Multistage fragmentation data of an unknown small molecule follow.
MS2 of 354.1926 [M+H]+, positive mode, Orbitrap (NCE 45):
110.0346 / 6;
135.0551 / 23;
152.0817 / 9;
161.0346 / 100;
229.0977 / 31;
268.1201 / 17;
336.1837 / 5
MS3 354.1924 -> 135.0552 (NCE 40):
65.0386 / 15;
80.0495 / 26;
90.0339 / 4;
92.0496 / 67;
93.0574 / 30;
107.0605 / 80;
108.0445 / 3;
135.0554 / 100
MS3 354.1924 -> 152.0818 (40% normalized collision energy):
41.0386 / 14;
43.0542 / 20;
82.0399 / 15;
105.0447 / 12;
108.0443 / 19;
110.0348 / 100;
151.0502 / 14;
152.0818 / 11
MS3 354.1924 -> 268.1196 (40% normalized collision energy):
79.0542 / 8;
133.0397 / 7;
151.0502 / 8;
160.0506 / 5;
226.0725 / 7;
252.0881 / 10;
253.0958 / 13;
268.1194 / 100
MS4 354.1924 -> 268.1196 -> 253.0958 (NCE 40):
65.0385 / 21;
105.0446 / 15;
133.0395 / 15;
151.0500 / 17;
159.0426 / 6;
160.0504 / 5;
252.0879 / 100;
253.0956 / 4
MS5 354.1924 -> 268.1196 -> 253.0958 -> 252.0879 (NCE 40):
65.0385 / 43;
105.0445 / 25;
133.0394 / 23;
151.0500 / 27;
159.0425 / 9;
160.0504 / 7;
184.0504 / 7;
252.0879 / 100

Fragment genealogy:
C19H24N5O2+ -(C12H17N3O)-> C7H7N2O+
C19H24N5O2+ -(C12H14N2O)-> C7H10N3O+
C19H24N5O2+ -(C5H10O)-> C14H14N5O+ -(CH3)-> C13H11N5O+ -(H)-> C13H10N5O+
{"formula": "C19H23N5O2", "smiles": "CC(C)c1cc(NC(=O)c2ccc3c(c2)[nH]c(=O)n3C2CCCC2)n[nH]1"}
